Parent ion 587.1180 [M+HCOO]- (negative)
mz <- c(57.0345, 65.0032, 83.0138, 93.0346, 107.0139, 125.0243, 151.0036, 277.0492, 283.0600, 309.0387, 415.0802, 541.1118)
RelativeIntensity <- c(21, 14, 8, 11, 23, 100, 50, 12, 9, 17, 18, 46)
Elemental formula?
C30H22O10
Annotate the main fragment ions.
541.1118 C30H21O10-; 151.0036 C7H3O4-; 125.0243 C6H5O3-
Precursor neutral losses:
CH2O2 (formic acid from the adduct) to 541.1118
Determine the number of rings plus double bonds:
20
Ontology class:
Flavonoids / Biflavonoids and polyflavonoids
Which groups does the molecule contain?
ketone; phenol; benzene ring
Output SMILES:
O=C1c2c(O)cc(O)cc2OC(c2ccc(O)cc2)C1C1C(=O)c2c(O)cc(O)cc2OC1c1ccc(O)cc1
Compound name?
Chamaejasmine
Taxonomic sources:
Stellera chamaejasme, Wikstroemia sikokiana and others
MS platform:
Orbitrap ID-X, MSn scans merged into one pseudo-MS2
CE:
NCE 15/20/40/60 merged
